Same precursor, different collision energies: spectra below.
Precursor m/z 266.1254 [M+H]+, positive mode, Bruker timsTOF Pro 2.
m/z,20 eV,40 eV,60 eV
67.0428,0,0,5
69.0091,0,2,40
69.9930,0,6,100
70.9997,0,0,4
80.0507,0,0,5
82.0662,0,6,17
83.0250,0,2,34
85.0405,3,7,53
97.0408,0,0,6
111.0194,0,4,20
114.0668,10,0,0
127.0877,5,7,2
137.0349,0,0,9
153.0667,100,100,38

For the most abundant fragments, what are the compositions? 153.0667 C7H9N2O2+; 114.0668 C4H8N3O+; 111.0194 C4H3N2O2+; 85.0405 C3H5N2O+; 83.0250 C3H3N2O+; 82.0662 C5H8N+; 69.0091 C2HN2O+
Top-ranked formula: C11H15N5O3
Molecular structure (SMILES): Cc1noc(CNC(=O)Nc2cc(C(C)C)on2)n1
State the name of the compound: 1-[(3-methyl-1,2,4-oxadiazol-5-yl)methyl]-3-[5-(propan-2-yl)-1,2-oxazol-3-yl]urea
